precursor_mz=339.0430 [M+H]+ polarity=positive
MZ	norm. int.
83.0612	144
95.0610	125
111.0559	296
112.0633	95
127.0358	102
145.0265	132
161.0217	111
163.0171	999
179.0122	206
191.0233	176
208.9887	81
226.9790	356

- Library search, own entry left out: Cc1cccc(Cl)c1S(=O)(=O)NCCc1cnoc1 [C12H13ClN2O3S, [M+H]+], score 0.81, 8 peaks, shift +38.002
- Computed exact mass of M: 338.0348
- Candidate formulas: C14H14ClF3O2S (+0.6 ppm), C12H10F4N2O3S (+2.7 ppm), C15H13ClFN2O2P (-8.9 ppm); 128 CHNOPSFCl formulas within 10 ppm
- What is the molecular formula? C12H10F4N2O3S
- What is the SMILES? O=S(=O)(NCCc1cnoc1)c1cc(C(F)(F)F)ccc1F
- Instrument: Bruker timsTOF Pro 2
- Which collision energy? 40 eV
- CCS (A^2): 171.2
